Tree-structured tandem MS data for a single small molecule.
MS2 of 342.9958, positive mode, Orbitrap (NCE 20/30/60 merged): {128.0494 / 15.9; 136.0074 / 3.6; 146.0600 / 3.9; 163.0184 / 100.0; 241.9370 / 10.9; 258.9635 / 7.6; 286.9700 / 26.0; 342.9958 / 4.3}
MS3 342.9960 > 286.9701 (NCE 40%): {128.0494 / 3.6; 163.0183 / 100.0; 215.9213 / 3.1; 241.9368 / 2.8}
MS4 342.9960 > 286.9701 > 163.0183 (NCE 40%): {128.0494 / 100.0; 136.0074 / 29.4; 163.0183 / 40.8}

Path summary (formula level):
C12H13BrClN4O+ -(C3H4O)-> C9H9BrClN4+
1. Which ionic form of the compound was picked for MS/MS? [M+H]+
2. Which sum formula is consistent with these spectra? C12H12BrClN4O
3. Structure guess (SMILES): CCC(=O)NCc1cn(-c2ccc(Br)cc2Cl)nn1
